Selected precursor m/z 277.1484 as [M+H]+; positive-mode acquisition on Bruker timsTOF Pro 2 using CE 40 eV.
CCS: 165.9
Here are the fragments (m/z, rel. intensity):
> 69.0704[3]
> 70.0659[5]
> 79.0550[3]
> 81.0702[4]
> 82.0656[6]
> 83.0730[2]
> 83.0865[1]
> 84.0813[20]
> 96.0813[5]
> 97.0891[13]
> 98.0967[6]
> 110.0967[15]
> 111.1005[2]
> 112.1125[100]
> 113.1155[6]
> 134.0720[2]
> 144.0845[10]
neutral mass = 276.1409
precursor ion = C14H21N4S+
fragments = 144.0845 C7H14NS+, 112.1125 C7H14N+, 110.0967 C7H12N+, 97.0891 C6H11N+, 84.0813 C5H10N+
diagnostic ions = 84.0813 = tetrahydropyridinium (piperidine type)
formula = C14H20N4S
rdbe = 7
groups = tertiary amine, nitrile, thioether, piperidine, pyrimidine
smiles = Cc1nc(C)c(C#N)c(SCC2CCCN(C)C2)n1
